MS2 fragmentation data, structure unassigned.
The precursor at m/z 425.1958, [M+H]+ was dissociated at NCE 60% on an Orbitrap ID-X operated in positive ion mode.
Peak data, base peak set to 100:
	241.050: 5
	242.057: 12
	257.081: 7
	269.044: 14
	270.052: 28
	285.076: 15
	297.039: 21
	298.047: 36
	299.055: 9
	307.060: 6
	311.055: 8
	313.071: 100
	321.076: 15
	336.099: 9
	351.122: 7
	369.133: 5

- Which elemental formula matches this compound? C25H28O6
- Output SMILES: COc1cc2oc3cc(O)c(CC=C(C)C)c(O)c3c(=O)c2c(CC=C(C)C)c1OC
- What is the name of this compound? Cowaxanthone B
